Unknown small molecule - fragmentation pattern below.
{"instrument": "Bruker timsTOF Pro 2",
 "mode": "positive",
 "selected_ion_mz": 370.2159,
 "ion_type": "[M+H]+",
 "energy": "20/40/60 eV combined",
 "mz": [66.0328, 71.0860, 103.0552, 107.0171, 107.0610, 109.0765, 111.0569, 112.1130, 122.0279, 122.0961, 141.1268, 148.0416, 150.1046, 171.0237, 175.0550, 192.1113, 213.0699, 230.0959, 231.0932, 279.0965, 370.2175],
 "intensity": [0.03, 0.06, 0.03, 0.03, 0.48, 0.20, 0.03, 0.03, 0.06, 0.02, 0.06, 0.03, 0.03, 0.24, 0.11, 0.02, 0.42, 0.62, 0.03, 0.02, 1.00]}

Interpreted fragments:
230.0959 C9H16N3O2S+, 122.0279 C3H8NO2S+, 109.0765 C6H9N2+, 107.0610 C6H7N2+, 71.0860 C5H11+
Annotation, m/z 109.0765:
C6H9N2+
Loss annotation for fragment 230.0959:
C9H16O
Top-ranked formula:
C18H31N3O3S
Does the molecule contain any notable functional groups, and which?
amide, pyrazole
Top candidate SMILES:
CCCCC(CC)CC(=O)N1CCCS(=O)(=O)CC1c1cnn(C)c1
